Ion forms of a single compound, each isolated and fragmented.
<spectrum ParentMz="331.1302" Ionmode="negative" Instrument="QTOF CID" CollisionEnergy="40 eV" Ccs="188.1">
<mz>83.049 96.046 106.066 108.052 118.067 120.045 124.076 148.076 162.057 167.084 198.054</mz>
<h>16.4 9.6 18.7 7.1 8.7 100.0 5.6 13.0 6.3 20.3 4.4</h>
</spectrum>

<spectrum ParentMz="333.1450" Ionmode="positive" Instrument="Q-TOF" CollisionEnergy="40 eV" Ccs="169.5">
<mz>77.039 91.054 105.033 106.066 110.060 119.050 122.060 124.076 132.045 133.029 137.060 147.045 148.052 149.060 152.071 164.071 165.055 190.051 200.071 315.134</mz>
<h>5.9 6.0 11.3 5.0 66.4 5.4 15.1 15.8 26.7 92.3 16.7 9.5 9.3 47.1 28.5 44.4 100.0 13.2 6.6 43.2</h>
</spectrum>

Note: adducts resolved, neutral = 332.1375 from 331.1302 as [M-H]-, 332.1377 from 333.1450 as [M+H]+.
- Neutral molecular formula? C17H20N2O5
- Main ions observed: from the [M+H]+ precursor, 165.055 C9H9O3+, 164.071 C9H10NO2+, 149.060 C9H9O2+, 133.029 C8H5O2+, 110.060 C6H8NO+
- Enter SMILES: O(C)c1ccc(CNC(=O)CCc2c(C)noc2C)cc1C(=O)O
